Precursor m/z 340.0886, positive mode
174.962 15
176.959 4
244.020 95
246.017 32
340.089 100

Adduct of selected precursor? [M+H]+. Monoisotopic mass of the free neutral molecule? 339.0808. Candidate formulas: C15H18ClN3O2S (+1.5 ppm), C13H9N9O3 (-4.5 ppm), C13H14F5N3S (-4.5 ppm); 90 CHNOPSFCl formulas within 10 ppm. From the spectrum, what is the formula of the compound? C15H18ClN3O2S. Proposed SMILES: Cc1c(C2CCCN2S(=O)(=O)c2ccc(Cl)cc2)cnn1C. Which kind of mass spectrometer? Bruker timsTOF Pro 2. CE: 20 eV. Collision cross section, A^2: 179.3.
